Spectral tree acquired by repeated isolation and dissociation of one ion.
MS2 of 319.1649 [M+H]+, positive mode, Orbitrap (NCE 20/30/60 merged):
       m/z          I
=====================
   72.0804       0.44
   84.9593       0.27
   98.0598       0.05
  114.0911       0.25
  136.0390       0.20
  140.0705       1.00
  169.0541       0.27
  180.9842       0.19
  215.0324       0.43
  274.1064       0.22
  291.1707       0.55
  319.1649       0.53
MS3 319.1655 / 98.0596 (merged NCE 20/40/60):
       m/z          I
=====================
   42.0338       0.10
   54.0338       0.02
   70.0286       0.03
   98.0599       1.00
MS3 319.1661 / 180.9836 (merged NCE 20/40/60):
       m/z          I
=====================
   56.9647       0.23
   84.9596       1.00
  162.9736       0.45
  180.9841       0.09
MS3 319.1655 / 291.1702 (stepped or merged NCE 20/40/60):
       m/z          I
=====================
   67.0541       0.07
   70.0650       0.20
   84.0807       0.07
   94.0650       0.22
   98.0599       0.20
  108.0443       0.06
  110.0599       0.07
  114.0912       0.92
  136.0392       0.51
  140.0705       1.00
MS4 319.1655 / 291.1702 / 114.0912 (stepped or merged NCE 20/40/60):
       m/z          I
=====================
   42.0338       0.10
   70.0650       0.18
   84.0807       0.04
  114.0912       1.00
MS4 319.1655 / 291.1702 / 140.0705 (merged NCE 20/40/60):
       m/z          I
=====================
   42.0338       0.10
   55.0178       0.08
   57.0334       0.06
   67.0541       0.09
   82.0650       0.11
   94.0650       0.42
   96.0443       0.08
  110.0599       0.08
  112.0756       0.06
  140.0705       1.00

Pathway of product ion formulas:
C17H23N2O4+, minus C12H15NO3 gives C5H8NO+
C17H23N2O4+, minus CO gives C16H23N2O3+, minus C10H11NO2 gives C6H12NO+
C17H23N2O4+, minus CO gives C16H23N2O3+, minus C9H13NO gives C7H10NO2+
{"formula": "C17H22N2O4", "smiles": "C1CN(C2CC(=O)N(c3ccccc3OCCC)C2=O)CCO1", "name": "3-(4-morpholinyl)-1-(2-propoxyphenyl)-2,5-pyrrolidinedione"}
